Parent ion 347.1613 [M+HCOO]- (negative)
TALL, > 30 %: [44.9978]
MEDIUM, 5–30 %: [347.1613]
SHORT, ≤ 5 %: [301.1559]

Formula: C17H22N2O3
Precursor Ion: C18H23N2O5-
Rdbe: 8
Smiles: O=C(NCCCc1ccccc1)NCCC(O)c1ccoc1
Instrument: Orbitrap ID-X
Collision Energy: NCE 15/20/60 merged
